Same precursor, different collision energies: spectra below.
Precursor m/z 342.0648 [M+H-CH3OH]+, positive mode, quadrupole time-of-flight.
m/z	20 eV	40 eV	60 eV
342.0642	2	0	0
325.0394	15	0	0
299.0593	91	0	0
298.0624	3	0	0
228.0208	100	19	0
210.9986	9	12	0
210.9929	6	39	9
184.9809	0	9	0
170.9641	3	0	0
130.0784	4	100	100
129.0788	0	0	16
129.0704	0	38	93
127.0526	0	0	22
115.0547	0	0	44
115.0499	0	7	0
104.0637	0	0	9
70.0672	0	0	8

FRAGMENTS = 325.0394 C15H9N4O3S+; 299.0593 C14H11N4O2S+
FORMULA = C16H15N5O4S
SMILES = COc1ccc(-n2nnnc2S(=O)(=O)Cc2ccc(C(N)=O)cc2)cc1
